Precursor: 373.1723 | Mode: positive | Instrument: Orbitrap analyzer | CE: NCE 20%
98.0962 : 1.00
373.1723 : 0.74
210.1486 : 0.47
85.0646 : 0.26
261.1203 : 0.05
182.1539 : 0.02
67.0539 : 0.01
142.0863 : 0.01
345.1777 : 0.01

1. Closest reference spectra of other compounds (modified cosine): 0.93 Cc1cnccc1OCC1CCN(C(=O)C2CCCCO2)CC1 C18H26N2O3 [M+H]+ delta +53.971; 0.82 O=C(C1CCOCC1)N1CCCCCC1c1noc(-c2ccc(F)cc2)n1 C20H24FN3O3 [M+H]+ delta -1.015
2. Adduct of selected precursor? [M+H]+
3. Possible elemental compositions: C26H25Cl (+1.5 ppm), C24H24N2S (-2.7 ppm), C18H23F3N2O3 (-2.8 ppm), C16H22F6N2O (+3.7 ppm); 41 CHNOPSFCl formulas within 5 ppm
4. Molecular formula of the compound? C18H23F3N2O3
5. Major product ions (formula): 261.1203 C15H15F2N2+, 210.1486 C12H20NO2+, 98.0962 C6H12N+, 85.0646 C5H9O+
6. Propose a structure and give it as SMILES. O=C(C1CCCCO1)N1CCC(COc2cccc(C(F)(F)F)n2)CC1
